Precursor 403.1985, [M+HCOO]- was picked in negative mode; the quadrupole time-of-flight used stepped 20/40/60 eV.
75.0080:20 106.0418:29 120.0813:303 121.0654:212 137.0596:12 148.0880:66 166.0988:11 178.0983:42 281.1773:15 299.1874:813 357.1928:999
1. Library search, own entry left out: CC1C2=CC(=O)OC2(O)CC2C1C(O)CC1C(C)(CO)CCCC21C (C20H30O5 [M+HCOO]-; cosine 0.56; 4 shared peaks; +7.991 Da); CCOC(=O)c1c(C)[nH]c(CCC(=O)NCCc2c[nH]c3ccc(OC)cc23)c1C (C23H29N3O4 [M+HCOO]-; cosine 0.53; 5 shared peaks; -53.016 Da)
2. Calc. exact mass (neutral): 358.2005
3. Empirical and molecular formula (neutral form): C19H26N4O3
4. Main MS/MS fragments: 357.1928 C19H25N4O3-, 299.1874 C17H23N4O-, 120.0813 C8H10N-
5. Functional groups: amide, alcohol, benzene ring
6. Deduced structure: CCc1ccc(OCC(=O)NCC2CC(c3nncn3C)CC2O)cc1
7. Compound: 2-(4-ethylphenoxy)-N-{[(1R,2R,4S)-2-hydroxy-4-(4-methyl-4H-1,2,4-triazol-3-yl)cyclopentyl]methyl}acetamide
